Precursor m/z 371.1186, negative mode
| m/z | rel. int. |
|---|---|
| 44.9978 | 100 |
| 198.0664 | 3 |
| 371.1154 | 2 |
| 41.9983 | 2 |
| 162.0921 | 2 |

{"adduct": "[M+HCOO]-", "neutral_mass": "326.1201", "candidate_formulas": "C11H17F3N4O4 (+0.6 ppm), C17H18N4OS (+0.8 ppm), C12H13F3N8 (-3.5 ppm); 26 CHNOPSFCl formulas within 5 ppm", "formula": "C17H18N4OS", "precursor_ion": "C18H19N4O3S-", "groups": "amide; benzene ring; thiophene", "smiles": "CCC(C(=O)NCc1cn(-c2cccs2)nn1)c1ccccc1", "instrument": "Orbitrap ID-X, MSn scans merged into one pseudo-MS2", "collision_energy": "stepped or merged NCE 15/20/40/60"}
